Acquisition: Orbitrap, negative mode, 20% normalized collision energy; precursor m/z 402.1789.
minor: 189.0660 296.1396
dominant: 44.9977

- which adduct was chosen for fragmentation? [M+HCOO]-
- Deduce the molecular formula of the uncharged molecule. C18H23N5O3
- SMILES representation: Cc1noc(C2CCN(C(=O)C(Cc3ccccc3)NC(N)=O)CC2)n1
